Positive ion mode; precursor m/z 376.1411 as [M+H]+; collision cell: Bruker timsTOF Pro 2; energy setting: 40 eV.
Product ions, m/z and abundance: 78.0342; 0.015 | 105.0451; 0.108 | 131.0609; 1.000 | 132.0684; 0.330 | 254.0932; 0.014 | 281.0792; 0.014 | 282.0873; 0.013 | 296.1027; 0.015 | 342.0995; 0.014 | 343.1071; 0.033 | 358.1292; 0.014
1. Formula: C20H17N5O3
2. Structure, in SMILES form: COc1ccc(NC(=O)c2cnccn2)cc1OCc1cn2ccccc2n1
